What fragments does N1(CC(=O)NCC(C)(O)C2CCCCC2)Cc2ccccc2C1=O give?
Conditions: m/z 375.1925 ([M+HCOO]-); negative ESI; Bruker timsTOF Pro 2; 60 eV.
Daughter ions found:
> 30 %: 144.0455 / 132.0448 / 91.0544
5–30 %: 146.0607 / 128.0503 / 116.0495 / 131.0374 / 125.0973
CCS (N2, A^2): 191.0
